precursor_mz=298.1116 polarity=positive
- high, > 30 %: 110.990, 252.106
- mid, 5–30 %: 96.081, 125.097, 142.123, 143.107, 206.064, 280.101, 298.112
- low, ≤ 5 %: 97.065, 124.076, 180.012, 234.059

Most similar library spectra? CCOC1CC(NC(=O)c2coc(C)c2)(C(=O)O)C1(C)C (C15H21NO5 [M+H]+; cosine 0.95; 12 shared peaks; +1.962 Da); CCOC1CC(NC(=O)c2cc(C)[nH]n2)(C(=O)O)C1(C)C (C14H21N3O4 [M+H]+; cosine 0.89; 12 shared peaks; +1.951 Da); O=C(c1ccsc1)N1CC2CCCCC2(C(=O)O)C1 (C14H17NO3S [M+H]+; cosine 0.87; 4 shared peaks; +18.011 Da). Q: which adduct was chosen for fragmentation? [M+H]+. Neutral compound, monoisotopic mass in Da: 297.1035. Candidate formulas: C14H19NO4S (+2.8 ppm), C12H21F2NOS2 (+3.6 ppm), C11H17F2NO6 (+6.5 ppm); 29 CHNOPSFCl formulas within 10 ppm. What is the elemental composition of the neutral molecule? C14H19NO4S. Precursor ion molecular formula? C14H20NO4S+. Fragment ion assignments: 280.101 C14H18NO3S+; 252.106 C13H18NO2S+; 206.064 C11H12NOS+; 143.107 C8H15O2+; 142.123 C8H16NO+; 125.097 C8H13O+; 110.990 C5H3OS+; 96.081 C6H10N+. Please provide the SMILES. CCOC1CC(NC(=O)c2ccsc2)(C(=O)O)C1(C)C. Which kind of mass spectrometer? Bruker timsTOF Pro 2. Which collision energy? 20 eV. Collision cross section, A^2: 165.2.
